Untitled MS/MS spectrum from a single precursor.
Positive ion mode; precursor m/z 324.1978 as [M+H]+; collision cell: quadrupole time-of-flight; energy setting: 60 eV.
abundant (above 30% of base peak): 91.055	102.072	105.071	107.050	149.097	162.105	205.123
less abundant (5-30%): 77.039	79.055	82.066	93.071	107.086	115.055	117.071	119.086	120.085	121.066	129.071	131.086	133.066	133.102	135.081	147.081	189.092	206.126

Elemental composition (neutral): C18H26FNO3
SMILES: CC(C)c1cc(C(=O)N2CC(F)CC2CO)c(O)c(C(C)C)c1
